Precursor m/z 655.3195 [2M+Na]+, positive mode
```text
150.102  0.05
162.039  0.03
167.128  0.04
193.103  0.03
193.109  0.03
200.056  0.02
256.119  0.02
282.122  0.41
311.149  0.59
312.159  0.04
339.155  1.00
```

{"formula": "C15H20N6O2", "fragments": "339.155 C15H20N6NaO2+", "smiles": "Cn1nnc(CNC(=O)N2Cc3ccccc3OC(C)(C)C2)n1", "instrument": "Bruker timsTOF Pro 2", "collision_energy": "60 eV", "ccs": "250.6"}
